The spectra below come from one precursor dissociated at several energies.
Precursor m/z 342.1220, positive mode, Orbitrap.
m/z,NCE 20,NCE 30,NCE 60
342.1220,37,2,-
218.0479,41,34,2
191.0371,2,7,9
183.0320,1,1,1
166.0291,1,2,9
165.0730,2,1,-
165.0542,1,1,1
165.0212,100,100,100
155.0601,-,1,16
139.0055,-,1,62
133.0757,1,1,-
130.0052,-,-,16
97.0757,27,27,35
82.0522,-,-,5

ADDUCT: [M+H]+
FRAGMENTS: 165.0212 C8H6ClN2+; 97.0757 C5H9N2+
FORMULA: C16H16ClN7
SMILES: CCc1nccn1Cc1cn(Cc2cn3cc(Cl)ccc3n2)nn1
